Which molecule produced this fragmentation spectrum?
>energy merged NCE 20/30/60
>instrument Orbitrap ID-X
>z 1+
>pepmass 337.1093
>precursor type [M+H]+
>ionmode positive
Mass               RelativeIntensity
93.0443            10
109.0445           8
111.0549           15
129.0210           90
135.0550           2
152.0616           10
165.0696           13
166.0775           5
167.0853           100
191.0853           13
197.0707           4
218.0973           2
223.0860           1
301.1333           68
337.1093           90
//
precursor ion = C20H18ClN2O+
fragments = 301.1333 C20H17N2O+; 191.0853 C15H11+; 167.0853 C13H11+; 166.0775 C13H10+; 165.0696 C13H9+; 129.0210 C5H6ClN2+; 93.0443 C5H5N2+
formula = C20H17ClN2O
rdbe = 13
groups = amide; benzene ring; pyridine; aryl chloride
smiles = O=C(CC(c1ccccc1)c1ccccc1)Nc1cccnc1Cl
name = N-(2-chloropyridin-3-yl)-3,3-diphenylpropanamide
